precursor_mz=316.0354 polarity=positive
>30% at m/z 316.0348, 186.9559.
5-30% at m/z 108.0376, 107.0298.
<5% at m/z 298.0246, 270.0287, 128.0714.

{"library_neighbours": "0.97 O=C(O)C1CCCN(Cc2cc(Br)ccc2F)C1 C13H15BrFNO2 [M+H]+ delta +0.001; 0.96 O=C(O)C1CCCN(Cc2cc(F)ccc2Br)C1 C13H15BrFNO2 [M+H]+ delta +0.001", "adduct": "[M+H]+", "neutral_mass": "315.0270", "formula": "C13H15BrFNO2", "fragments": "186.9559 C7H5BrF+, 108.0376 C7H5F+, 107.0298 C7H4F+", "smiles": "O=C(O)C1CCCN(Cc2ccc(Br)cc2F)C1", "instrument": "Bruker timsTOF Pro 2", "collision_energy": "stepped 20/40/60 eV", "ccs": "162.8"}
